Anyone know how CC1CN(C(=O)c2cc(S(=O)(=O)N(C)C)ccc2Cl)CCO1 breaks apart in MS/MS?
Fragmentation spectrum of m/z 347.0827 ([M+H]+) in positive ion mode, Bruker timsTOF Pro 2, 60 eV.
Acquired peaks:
74.0151 / 9 C6H2+
75.0231 / 49 C6H3+
98.9997 / 32
108.9842 / 11 C6H2Cl+
109.9922 / 22
111.0000 / 65 C6H4Cl+
125.9871 / 12
126.9946 / 18
137.9874 / 27
138.9949 / 100 C7H4ClO+
139.9915 / 22
153.9821 / 9
154.9900 / 16
CCS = 177.6
